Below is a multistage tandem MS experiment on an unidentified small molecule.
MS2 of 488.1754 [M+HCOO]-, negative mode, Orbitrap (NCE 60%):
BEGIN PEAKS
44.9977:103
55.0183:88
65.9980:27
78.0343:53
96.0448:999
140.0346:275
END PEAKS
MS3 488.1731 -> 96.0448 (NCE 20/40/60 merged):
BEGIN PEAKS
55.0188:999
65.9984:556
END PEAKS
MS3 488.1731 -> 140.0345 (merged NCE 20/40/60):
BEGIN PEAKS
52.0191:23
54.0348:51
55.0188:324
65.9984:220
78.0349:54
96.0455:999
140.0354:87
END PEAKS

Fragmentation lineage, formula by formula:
C25H28ClFN3O4- -(C20H22ClFN2O3)-> C5H6NO-
1. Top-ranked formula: C24H27ClFN3O2
2. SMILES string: O=C(CN1CCc2ccccc2C1C(=O)N1CCCCC1)NCc1ccc(F)cc1Cl
3. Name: N-[(2-CHLORO-4-FLUOROPHENYL)METHYL]-2-[1-(PIPERIDINE-1-CARBONYL)-1,2,3,4-TETRAHYDROISOQUINOLIN-2-YL]ACETAMIDE
